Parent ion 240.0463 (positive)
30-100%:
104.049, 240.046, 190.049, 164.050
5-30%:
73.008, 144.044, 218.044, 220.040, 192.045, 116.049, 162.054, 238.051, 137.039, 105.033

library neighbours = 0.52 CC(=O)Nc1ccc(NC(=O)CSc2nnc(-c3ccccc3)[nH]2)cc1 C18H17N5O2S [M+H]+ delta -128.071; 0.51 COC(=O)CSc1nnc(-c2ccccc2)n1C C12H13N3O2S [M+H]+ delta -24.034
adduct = [M+H]+
candidate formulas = C7H6FN7S (+0.3 ppm), C11H7F2NO3 (-1.6 ppm), C5H8F2N5O2P (+2.7 ppm), C8H14ClNO3S (+3.1 ppm), C14H6FNO2 (+3.2 ppm); 10 CHNOPSFCl formulas within 5 ppm
formula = C11H7F2NO3
fragments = 220.040 C11H7FNO3+, 190.049 C10H8NO3+, 144.044 C9H6NO+
rdbe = 8
smiles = c1(C(=O)O)oc(-c2ccccc2)nc1C(F)F
instrument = Orbitrap ID-X
collision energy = 30% (normalized)
